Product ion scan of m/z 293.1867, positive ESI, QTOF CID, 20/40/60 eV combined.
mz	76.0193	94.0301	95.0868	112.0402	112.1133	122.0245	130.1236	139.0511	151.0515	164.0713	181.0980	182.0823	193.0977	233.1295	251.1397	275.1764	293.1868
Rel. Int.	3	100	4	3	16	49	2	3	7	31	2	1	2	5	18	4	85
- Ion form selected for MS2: [M+H]+
- Exact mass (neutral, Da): 292.1787
- Assigned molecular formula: C16H24N2O3
- Contained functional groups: amide; alcohol; pyridine; piperidine
- Assigned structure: CC(C)Oc1ccc(C(=O)N2CCC(CO)CC2C)nc1
